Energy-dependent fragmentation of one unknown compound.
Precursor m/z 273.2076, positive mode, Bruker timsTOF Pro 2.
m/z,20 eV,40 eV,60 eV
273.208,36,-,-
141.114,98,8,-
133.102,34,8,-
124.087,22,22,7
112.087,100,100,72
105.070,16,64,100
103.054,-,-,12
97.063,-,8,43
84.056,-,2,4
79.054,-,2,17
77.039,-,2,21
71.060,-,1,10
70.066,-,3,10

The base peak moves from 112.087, C5H10N3+, at the lowest energy to 105.070, C8H9+, at the highest.
Adduct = [M+H]+
Fragments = 141.114 C6H13N4+, 133.102 C10H13+, 124.087 C6H10N3+, 112.087 C5H10N3+, 105.070 C8H9+, 103.054 C8H7+, 97.063 C4H7N3+, 79.054 C6H7+
Formula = C16H24N4
Smiles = CCc1nnc(CNC(CC)c2ccc(C)cc2)n1C
